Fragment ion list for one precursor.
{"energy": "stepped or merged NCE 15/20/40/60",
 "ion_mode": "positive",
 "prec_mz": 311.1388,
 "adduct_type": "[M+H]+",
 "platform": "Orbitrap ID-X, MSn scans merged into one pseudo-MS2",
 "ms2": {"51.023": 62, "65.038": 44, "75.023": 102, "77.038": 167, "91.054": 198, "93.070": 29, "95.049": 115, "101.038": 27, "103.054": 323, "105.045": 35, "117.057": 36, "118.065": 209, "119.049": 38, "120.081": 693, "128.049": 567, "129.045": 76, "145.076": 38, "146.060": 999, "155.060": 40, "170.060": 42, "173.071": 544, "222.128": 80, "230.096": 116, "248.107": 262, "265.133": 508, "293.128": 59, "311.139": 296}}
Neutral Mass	310.1317
Precursor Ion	C18H19N2O3+
Fragments	265.133 C17H17N2O+, 173.071 C10H9N2O+, 146.060 C9H8NO+, 128.049 C9H6N+, 120.081 C8H10N+
Neutral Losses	CH2O2 (formic acid (or H2O + CO)) to 265.133
Diagnostic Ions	120.081 = phenylalanine immonium; 91.054 = benzyl/tropylium; 77.038 = phenyl
Formula	C18H18N2O3
Rdbe	11
Groups	carboxylic acid; urea; benzene ring
Smiles	C(=O)(NC(Cc1ccccc1)C(=O)O)N1CCc2ccccc21
Name	N-(2,3-dihydro-1H-indol-1-ylcarbonyl)-L-phenylalanine
